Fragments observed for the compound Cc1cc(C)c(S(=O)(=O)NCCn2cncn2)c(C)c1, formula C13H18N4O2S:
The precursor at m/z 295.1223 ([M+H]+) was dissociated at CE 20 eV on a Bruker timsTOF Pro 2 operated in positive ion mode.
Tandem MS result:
mz[70.0402] = 3 "C2H4N3+"
mz[90.0012] = 2 "C2H4NOS+"
mz[119.0864] = 100 "C9H11+"
mz[147.0922] = 6
mz[175.0292] = 25
mz[183.0482] = 27 "C9H11O2S+"
mz[226.0900] = 31 "C11H16NO2S+"
mz[228.0867] = 3
mz[295.1227] = 48 "C13H19N4O2S+"
CCS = 167.6
